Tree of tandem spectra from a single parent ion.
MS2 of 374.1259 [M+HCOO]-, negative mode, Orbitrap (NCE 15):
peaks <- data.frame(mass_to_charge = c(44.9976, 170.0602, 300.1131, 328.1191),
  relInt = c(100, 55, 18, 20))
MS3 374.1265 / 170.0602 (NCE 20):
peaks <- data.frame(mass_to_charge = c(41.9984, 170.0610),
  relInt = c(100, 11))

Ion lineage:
C20H16N5O3-, minus C9H8N4O2 gives C11H8NO-
Q: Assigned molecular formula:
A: C19H15N5O
Q: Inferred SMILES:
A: O=C(NCc1cn(-c2cccnc2)nn1)c1cccc2ccccc12
